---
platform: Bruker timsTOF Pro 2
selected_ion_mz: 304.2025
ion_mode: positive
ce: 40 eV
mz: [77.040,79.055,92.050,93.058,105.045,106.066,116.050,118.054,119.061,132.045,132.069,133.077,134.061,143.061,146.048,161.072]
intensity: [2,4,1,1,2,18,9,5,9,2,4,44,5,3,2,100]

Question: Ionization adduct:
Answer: [M+H]+
Question: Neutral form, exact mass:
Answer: 303.1947
Question: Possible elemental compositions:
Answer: C17H25N3O2 (+1.8 ppm), C12H26ClN7 (+4.6 ppm), C15H24F3N3 (+9.9 ppm); 10 CHNOPSFCl formulas within 10 ppm
Question: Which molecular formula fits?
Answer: C17H25N3O2
Question: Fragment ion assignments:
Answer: 161.072 C9H9N2O+; 133.077 C8H9N2+; 119.061 C7H7N2+
Question: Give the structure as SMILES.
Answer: Cc1ccc(-c2n[nH]cc2CNCC(O)C2CCCCC2)o1
